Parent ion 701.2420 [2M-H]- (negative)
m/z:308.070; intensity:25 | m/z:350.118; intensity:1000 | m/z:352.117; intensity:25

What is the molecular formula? C16H21N3O4S
State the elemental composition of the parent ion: C32H41N6O8S2-
Instrument: Bruker timsTOF Pro 2
Energy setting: 40 eV
CCS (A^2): 255.4
